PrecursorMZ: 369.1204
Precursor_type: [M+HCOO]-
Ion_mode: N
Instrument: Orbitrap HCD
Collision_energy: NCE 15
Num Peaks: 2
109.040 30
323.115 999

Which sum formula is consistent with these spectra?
C17H16N4O3
Which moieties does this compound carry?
amide, pyridine, furan, pyrimidine
Write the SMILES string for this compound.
Cc1cc(=O)n(CC(=O)NCc2ccc(-c3ccoc3)nc2)cn1
